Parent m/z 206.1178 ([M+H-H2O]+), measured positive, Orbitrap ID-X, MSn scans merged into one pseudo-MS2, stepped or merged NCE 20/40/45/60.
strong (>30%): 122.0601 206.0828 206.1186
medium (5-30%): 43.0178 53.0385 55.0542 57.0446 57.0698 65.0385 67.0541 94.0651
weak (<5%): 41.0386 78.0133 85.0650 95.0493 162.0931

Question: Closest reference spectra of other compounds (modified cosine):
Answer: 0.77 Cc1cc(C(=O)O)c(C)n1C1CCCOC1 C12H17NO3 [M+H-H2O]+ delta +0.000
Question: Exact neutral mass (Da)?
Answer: 223.1208
Question: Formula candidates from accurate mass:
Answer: C12H17NO3 (+1.1 ppm), C10H19F2NS (+2.1 ppm), C9H18FNO4 (-4.0 ppm), C7H18ClN5O (+4.9 ppm)
Question: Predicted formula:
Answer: C12H17NO3
Question: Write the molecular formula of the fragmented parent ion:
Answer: C12H16NO2+
Question: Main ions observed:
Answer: 122.0601 C7H8NO+; 67.0541 C5H7+; 55.0542 C4H7+
Question: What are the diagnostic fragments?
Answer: 57.0698 = butyl cation
Question: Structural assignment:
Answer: Cc1cc(C(=O)O)c(C)n1C1CCOCC1
